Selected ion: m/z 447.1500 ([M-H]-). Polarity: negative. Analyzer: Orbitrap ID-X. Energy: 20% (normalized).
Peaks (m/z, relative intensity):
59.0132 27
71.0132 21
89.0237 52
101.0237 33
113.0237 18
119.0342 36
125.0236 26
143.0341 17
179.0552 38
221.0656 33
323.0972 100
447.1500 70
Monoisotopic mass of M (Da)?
448.1581
MolecularFormula:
C19H28O12
Assign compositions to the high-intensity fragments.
323.0972 C12H19O10-, 179.0552 C6H11O6-, 89.0237 C3H5O3-
How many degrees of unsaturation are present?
6
What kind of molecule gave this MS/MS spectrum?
Organooxygen compounds
Predicted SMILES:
c1(C)cc(O)cc(OC2OC(COC3OC(CO)C(O)C(O)C3O)C(O)C(O)C2O)c1
What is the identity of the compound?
Orcinol gentiobioside
Dominant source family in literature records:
Hypoxidaceae
